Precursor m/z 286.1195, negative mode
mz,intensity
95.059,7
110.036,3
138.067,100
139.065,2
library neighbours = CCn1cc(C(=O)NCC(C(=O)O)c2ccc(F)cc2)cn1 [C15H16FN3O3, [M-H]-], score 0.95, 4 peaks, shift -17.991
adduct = [M-H]-
neutral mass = 287.1270
formula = C15H17N3O3
fragments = 138.067 C6H8N3O-
rdbe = 9
smiles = c1ccccc1C(CNC(=O)c1cnn(CC)c1)C(=O)O
instrument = Bruker timsTOF Pro 2
collision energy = 20/40/60 eV combined
ccs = 236.8
